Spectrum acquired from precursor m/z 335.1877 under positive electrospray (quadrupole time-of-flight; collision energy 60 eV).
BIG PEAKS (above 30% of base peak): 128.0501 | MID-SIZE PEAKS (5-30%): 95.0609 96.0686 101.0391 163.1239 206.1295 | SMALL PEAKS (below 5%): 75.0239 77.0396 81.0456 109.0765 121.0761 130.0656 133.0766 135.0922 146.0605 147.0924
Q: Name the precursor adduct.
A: [M+H]+
Q: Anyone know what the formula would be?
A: C20H22N4O
Q: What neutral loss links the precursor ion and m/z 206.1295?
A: C9H7N
Q: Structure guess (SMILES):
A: Cn1ccnc1CC1CCN(C(=O)c2ccc3ccccc3n2)CC1
Q: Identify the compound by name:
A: 2-{4-[(1-methyl-1H-imidazol-2-yl)methyl]piperidine-1-carbonyl}quinoline
